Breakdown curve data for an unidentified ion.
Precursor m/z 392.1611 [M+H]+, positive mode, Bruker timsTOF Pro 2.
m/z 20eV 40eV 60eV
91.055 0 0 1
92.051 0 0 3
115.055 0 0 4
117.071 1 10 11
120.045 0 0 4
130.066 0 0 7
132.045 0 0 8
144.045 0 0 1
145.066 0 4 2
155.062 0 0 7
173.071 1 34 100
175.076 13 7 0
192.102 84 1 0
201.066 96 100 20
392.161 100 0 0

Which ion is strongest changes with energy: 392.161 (C22H22N3O4+) at the low end, 173.071 (C10H9N2O+) at the high end.
- What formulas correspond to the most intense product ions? 201.066 C11H9N2O2+; 192.102 C11H14NO2+; 175.076 C11H11O2+; 173.071 C10H9N2O+; 117.071 C9H9+
- Which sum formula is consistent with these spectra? C22H21N3O4
- Best-matching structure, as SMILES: O=C(CCc1nc2ccccc2c(=O)[nH]1)N1CCCC1c1ccc2c(c1)OCO2
